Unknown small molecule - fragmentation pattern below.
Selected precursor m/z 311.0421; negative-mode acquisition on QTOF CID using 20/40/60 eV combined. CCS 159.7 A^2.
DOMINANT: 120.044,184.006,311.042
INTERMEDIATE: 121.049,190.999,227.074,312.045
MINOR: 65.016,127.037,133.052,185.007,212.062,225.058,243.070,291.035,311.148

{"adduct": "[M-H]-", "formula": "C12H10F2N4O2S", "name": "N-(4-cyano-3-methyl-1H-pyrazol-5-yl)-1-(2,4-difluorophenyl)methanesulfonamide", "smiles": "Cc1n[nH]c(NS(=O)(=O)Cc2ccc(F)cc2F)c1C#N"}
